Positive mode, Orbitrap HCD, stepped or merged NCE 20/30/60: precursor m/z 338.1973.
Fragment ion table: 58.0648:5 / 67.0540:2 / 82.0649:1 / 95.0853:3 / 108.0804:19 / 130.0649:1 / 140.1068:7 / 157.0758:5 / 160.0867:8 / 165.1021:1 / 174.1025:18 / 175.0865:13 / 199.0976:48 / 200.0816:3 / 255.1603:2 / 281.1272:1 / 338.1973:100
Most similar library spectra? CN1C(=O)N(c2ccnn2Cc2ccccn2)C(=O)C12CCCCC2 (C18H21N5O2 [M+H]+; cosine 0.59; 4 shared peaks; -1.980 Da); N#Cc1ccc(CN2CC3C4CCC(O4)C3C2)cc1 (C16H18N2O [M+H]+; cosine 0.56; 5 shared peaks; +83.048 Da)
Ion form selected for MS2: [M+H]+
Which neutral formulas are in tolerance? C11H24F5N5O (-0.2 ppm), C19H23N5O (-0.7 ppm), C11H27N7O3S (+1.2 ppm), C14H23F4N5 (+3.2 ppm); 11 CHNOPSFCl formulas within 5 ppm
Give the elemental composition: C19H23N5O
Annotate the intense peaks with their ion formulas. 174.1025 C10H12N3+, 160.0867 C9H10N3+, 157.0758 C10H9N2+
Connectivity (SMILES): Cc1nc(Nc2nc(=O)cc(CCC(C)C)[nH]2)nc2c(C)cccc12
